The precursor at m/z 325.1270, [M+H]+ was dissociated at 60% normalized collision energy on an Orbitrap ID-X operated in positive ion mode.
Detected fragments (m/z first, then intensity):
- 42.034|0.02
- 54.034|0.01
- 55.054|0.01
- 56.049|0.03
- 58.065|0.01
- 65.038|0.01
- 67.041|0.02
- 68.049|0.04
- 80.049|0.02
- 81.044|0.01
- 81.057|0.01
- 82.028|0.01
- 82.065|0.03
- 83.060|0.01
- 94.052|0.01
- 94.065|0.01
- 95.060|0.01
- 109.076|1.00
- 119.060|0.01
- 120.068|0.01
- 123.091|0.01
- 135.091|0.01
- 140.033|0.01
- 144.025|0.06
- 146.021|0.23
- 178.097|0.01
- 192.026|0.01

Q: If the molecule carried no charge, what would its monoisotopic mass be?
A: 324.1198
Q: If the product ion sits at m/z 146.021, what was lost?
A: C9H13N3O
Q: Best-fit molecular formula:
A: C15H15F3N4O
Q: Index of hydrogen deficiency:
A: 9
Q: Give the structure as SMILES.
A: C1c2cnn(C)c2CCCN1C(=O)c1ncccc1C(F)(F)F
